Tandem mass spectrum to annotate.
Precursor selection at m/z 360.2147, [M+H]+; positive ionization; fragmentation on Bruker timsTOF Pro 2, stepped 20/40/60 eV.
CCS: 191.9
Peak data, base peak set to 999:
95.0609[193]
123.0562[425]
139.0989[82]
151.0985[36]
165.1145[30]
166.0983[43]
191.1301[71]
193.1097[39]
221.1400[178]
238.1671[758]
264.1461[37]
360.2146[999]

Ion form [M+H]+; neutral M computed as 360.2147 - 1.0073 = 359.2074.
Taking C17H25N7O2 from the 36 candidates at 10 ppm (+1.3 ppm error, RDBE 9).
Working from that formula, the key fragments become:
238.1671 C11H20N5O+, loss of C6H6N2O
221.1400 C11H17N4O+, loss of C6H9N3O
191.1301 C10H15N4+, loss of C7H11N3O2
166.0983 C8H12N3O+, loss of C9H14N4O
139.0989 C6H11N4+, loss of C11H15N3O2
123.0562 C6H7N2O+, loss of C11H19N5O
95.0609 C5H7N2+, loss of C12H19N5O2
Fragment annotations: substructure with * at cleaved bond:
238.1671 *NC1CCOCC1Nc1cc(N(C)C)ncn1
221.1400 *C1CCOCC1Nc1cc(N(C)C)ncn1
166.0983 *CC(*)NC(=O)Cn1ccnc1C
139.0989 *Nc1cc(N(C)C)ncn1
Verdict: c1cnc(C)n1CC(=O)NC1CCOCC1Nc1cc(N(C)C)ncn1 (formula C17H25N7O2).
